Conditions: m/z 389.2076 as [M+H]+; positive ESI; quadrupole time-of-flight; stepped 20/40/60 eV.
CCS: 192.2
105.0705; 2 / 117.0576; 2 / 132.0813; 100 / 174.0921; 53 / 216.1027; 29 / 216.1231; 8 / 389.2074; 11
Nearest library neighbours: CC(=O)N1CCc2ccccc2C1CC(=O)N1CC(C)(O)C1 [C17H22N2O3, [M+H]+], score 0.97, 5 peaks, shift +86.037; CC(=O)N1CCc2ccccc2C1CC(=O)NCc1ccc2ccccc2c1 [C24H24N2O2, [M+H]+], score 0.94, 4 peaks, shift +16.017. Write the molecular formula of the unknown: C21H28N2O5. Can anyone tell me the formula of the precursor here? C21H29N2O5+. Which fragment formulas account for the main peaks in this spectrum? 216.1027 C13H14NO2+; 174.0921 C11H12NO+; 132.0813 C9H10N+. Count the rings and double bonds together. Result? 9. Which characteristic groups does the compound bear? carboxylic acid; amide; methoxy; benzene ring; piperidine. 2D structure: COC(C(=O)O)C1CCN(C(=O)CC2c3ccccc3CCN2C(C)=O)CC1.
